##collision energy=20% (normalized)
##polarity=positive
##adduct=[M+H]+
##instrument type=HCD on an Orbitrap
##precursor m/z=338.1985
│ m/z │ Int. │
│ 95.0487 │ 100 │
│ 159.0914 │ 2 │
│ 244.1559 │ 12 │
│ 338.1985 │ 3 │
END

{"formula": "C19H23N5O", "fragments": "244.1559 C13H18N5+; 95.0487 C6H7O+", "smiles": "Cc1ccc(Cn2cc(CN3CCN(c4ccccc4)CC3)nn2)o1", "name": "1-({1-[(5-methylfuran-2-yl)methyl]-1H-1,2,3-triazol-4-yl}methyl)-4-phenylpiperazine"}
